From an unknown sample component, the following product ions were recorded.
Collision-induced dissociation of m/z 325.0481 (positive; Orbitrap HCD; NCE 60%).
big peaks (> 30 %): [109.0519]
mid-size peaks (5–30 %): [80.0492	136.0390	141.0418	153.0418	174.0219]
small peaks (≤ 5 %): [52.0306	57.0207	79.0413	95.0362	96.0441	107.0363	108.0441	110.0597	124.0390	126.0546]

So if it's [M+H]+, the molecule itself is 325.0481 - 1.0073 = 324.0408 Da.
Formula: C13H12N2O6S, -2.4 ppm, RDBE 9 (one of 54 candidates at 5 ppm).
Fragment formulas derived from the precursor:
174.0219 C6H8NO3S+, loss of C7H5NO3
153.0418 C7H7NO3+, loss of C6H6NO3S
136.0390 C7H6NO2+, loss of C6H7NO4S
110.0597 C6H8NO+, loss of C7H5NO5S
109.0519 C6H7NO+, loss of C7H6NO5S
80.0492 C5H6N+, loss of C8H7NO6S
79.0413 C5H5N+, loss of C8H8NO6S
Observed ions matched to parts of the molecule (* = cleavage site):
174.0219 *S(=O)(=O)c1cncc(OC)c1
153.0418 *Nc1ccc(C(=O)O)cc1O
110.0597 *c1cncc(OC)c1
109.0519 *c1cncc(OC)c1
Output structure COc1cncc(S(=O)(=O)Nc2ccc(C(=O)O)cc2O)c1, formula C13H12N2O6S.
